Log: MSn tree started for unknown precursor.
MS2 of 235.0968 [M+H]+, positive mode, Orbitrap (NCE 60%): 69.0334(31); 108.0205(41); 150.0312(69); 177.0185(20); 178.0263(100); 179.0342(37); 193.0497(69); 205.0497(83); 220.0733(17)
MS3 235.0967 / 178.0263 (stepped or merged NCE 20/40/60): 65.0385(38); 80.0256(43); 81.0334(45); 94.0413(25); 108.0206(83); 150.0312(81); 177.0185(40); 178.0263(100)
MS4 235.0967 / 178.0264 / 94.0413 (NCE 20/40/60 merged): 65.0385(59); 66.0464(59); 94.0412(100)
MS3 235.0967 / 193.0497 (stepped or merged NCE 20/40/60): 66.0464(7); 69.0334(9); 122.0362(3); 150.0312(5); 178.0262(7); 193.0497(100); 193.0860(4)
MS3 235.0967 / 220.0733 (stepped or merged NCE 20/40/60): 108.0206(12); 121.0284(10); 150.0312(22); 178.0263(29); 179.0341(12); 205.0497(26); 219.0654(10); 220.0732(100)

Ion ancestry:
C13H15O4+, minus C4H9 gives C9H6O4+, minus C3O3 gives C6H6O+
C13H15O4+, minus C3H6 gives C10H9O4+
C13H15O4+, minus CH3 gives C12H12O4+
- Proposed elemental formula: C13H14O4
- Into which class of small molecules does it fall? Benzopyrans / 1-benzopyrans
- Identify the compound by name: Antibiotic LL-D253gamma
- Structure, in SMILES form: COc1cc2c(c3c1C(=O)CC(C)O3)CCO2
